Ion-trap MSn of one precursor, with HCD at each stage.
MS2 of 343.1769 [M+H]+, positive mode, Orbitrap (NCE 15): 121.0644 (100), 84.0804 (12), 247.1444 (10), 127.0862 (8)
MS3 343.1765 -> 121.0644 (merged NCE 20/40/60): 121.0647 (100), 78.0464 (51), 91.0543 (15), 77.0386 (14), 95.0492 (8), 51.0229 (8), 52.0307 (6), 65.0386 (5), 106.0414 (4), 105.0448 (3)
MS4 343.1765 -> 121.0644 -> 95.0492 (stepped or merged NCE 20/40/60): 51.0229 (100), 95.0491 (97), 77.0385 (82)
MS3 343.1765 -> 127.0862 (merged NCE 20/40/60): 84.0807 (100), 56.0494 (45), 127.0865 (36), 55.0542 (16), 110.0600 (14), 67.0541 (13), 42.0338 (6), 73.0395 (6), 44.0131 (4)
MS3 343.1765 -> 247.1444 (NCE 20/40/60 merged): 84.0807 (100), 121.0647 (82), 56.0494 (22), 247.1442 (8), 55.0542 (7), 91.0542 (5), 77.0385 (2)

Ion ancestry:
C18H23N4O3+ -(C10H14N4O2)-> C8H9O+ -(C2H2)-> C6H7O+
C18H23N4O3+ -(C12H12N2O2)-> C6H11N2O+
C18H23N4O3+ -(C4H4N2O)-> C14H19N2O2+
{"formula": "C18H22N4O3", "smiles": "COc1ccc(CNC(=O)N2CCCC(Oc3cnccn3)C2)cc1"}
